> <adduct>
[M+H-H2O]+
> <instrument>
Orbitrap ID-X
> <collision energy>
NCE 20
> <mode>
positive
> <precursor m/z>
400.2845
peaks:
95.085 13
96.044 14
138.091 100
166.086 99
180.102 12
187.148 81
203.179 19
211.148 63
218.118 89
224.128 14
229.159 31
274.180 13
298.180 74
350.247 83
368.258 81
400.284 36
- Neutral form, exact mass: 417.2879
- Calculated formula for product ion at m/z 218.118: C13H16NO2+
- Precursor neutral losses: CH4O (methanol) to 368.258
- Composition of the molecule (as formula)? C25H39NO4
- Substructures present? lactam; ketone; alcohol; methoxy
- Annotation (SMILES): COC1CC(=O)C23C(=O)NC(CC(C)C)C2C(C)C(C)=CC3C=C(C)CCCC1O
